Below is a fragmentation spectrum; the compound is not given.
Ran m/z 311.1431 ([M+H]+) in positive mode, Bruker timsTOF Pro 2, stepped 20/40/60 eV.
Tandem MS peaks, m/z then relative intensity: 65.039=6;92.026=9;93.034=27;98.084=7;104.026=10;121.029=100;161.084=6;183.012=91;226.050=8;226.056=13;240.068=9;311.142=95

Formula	C15H22N2O3S
Smiles	CCC1CN(C)CCN1C(=O)c1ccc(S(C)(=O)=O)cc1
Name	2-ethyl-1-(4-methanesulfonylbenzoyl)-4-methylpiperazine
